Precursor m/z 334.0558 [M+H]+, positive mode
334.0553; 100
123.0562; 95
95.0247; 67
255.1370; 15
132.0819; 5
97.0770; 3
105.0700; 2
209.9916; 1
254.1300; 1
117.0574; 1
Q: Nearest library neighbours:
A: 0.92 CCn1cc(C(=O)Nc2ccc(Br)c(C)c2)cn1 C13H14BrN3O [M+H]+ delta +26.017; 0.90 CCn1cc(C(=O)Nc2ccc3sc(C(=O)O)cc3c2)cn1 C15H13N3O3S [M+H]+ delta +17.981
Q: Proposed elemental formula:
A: C15H16BrN3O
Q: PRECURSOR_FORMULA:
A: C15H17BrN3O+
Q: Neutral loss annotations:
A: Br (a bromine radical) to 255.1370
Q: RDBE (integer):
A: 9
Q: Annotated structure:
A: CCn1cc(C(=O)Nc2cc3c(cc2Br)CCC3)cn1
Q: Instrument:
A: Bruker timsTOF Pro 2
Q: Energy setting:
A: stepped 20/40/60 eV
Q: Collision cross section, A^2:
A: 246.1
